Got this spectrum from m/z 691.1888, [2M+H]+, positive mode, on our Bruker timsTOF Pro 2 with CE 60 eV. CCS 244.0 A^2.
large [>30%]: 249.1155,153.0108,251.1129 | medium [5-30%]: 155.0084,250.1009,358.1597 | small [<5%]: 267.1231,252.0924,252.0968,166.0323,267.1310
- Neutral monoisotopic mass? 345.0914
- Give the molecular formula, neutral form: C14H20ClN3O3S
- Which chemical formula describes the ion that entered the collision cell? C28H41Cl2N6O6S2+
- For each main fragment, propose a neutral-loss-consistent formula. 250.1009 C12H16N3OS+; 153.0108 C8H6ClO+
- Degree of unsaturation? 6
- List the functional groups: amide, sulfonamide, benzene ring, piperidine, aryl chloride
- Structure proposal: Cc1ccc(C(=O)N2CCCCC2CNS(N)(=O)=O)c(Cl)c1
